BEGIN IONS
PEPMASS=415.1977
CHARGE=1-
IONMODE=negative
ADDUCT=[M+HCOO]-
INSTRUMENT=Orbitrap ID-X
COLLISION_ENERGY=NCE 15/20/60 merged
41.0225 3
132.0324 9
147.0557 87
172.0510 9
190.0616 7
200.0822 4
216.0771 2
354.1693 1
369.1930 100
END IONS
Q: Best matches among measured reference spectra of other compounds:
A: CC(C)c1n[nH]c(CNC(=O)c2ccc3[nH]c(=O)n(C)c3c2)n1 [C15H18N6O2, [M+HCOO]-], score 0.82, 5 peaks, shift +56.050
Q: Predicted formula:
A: C20H26N4O3
Q: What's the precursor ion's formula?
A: C21H27N4O5-
Q: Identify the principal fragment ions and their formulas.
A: 369.1930 C20H25N4O3-; 190.0616 C9H8N3O2-; 172.0510 C9H6N3O-; 147.0557 C8H7N2O-; 132.0324 C7H4N2O-
Q: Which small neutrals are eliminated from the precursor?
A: CH2O2 (formic acid from the adduct) to 369.1930
Q: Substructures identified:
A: amide, benzene ring, pyrrolidine, imidazole
Q: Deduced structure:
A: Cn1c(=O)[nH]c2ccc(C(=O)NC3CCN(C(=O)C4CCCCC4)C3)cc21
